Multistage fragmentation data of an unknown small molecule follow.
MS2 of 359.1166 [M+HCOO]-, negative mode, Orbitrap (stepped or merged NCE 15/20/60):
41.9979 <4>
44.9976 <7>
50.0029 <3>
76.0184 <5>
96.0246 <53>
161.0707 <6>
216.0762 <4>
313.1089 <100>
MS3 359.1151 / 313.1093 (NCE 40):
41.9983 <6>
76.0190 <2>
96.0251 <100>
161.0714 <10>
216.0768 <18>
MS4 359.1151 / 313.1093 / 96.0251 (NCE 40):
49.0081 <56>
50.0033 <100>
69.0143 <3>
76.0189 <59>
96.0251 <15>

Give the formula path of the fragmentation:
C17H16FN4O4-, minus CH2O2 gives C16H14FN4O2-, minus C11H11N3O2 gives C5H3FN-
Formula: C16H15FN4O2
Smiles: O=C(NCc1cncc(N2CCCC2=O)c1)c1cncc(F)c1
